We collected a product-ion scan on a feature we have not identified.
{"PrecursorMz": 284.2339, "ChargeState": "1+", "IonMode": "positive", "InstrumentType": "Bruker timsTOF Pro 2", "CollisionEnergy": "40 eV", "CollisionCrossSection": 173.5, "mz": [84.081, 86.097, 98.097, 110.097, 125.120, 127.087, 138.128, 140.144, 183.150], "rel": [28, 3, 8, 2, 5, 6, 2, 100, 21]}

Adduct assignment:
[M+H]+
Enter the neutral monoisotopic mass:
283.2260
Report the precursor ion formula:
C15H30N3O2+
Annotate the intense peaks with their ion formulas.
183.150 C10H19N2O+; 140.144 C9H18N+; 84.081 C5H10N+
Peak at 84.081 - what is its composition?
C5H10N+
If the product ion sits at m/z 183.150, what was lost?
C5H11NO
Notable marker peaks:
84.081 = tetrahydropyridinium (piperidine type)
Which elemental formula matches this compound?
C15H29N3O2
DBE:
3
Groups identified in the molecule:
tertiary amine; urea; piperidine
SMILES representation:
N(C(=O)NC1CCN(CC(C)C)CC1)C1CCOCC1
Record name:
3-[1-(2-methylpropyl)piperidin-4-yl]-1-(oxan-4-yl)urea
